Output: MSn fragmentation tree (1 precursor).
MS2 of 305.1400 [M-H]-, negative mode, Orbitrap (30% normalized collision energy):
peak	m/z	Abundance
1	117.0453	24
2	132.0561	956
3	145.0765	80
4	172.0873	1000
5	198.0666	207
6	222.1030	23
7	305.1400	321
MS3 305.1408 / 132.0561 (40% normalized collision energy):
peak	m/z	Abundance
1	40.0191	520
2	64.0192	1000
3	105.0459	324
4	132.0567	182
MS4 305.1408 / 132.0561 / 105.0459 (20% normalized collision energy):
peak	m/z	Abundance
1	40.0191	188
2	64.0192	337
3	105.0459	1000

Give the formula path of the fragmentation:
C18H17N4O-, minus C11H11NO gives C7H6N3-, minus CHN gives C6H5N2-
1. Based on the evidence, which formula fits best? C18H18N4O
2. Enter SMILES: Cc1cc(NC2CCC(=O)NC2c2ccccc2)ncc1C#N
